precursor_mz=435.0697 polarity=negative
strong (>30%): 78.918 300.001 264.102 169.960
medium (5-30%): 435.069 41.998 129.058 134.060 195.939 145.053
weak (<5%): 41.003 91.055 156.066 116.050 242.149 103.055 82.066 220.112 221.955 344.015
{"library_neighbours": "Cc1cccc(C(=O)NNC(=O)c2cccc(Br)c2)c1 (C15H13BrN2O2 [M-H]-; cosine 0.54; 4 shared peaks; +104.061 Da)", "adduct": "[M-H]-", "neutral_mass": "436.0786", "formula": "C23H21BrN2O2", "diagnostic_ions": "78.918 = bromide; 41.998 = cyanate", "smiles": "c1(C(=O)NC(Cc2ccccc2)C(=O)Nc2ccc(Br)cc2)ccc(C)cc1", "instrument": "Orbitrap ID-X, MSn scans merged into one pseudo-MS2", "collision_energy": "merged NCE 20/30/40/60"}
